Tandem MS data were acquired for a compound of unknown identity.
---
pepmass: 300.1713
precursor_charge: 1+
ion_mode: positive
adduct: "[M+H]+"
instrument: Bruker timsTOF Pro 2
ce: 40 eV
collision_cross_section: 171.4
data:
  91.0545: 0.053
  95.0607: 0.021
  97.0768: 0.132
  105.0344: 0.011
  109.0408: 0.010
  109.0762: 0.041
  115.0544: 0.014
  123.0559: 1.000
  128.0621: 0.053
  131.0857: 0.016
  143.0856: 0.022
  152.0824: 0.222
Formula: C17H21N3O2
Smiles: Cc1cc(C(=O)NCC2CCOC2c2ccccc2)n(C)n1
